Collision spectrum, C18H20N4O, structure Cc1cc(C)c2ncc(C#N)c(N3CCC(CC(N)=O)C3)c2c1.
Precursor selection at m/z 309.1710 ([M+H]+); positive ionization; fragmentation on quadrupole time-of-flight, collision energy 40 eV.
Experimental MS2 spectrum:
- >30%: 195.080, 198.103 [C12H12N3+], 210.104 [C13H12N3+]
- 5-30%: 183.088, 199.097, 223.124 [C15H15N2+], 233.104, 247.123 [C17H15N2+], 248.121 [C16H14N3+], 250.135 [C16H16N3+], 292.145 [C18H18N3O+], 309.172 [C18H21N4O+]
Collision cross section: 175.2
